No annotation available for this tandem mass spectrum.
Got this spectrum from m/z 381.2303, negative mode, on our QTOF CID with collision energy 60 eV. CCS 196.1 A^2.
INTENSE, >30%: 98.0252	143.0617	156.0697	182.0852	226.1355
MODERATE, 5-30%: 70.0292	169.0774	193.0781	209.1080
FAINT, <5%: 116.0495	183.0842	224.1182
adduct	[M-H]-
formula	C22H30N4O2
smiles	O=C(CCC(=O)N1CCCCC1c1nc(-c2ccccc2)c[nH]1)N(CC)CC
